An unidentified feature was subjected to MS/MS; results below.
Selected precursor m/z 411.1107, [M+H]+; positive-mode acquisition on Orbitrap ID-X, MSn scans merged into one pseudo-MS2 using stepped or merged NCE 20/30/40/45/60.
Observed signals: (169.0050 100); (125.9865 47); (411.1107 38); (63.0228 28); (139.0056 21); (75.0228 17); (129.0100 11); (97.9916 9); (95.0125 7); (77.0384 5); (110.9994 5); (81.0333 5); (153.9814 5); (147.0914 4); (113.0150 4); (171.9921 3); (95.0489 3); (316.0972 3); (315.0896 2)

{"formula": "C22H19ClN2O4", "smiles": "C1CCN(C(=O)c2ccco2)c2ccc(NC(=O)c3cc(Cl)ccc3OC)cc21"}
